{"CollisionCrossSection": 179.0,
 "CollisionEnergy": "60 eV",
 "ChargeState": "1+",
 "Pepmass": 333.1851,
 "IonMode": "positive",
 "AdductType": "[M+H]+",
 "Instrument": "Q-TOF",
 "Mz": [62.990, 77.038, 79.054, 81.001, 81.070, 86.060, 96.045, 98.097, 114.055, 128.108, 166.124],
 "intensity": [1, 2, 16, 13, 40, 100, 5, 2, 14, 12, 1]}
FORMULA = C15H28N2O4S
NAME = N'-(3-methanesulfonylcyclohexyl)-N-(propan-2-yl)pentanediamide
SMILES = CC(C)NC(=O)CCCC(=O)NC1CCCC(S(C)(=O)=O)C1
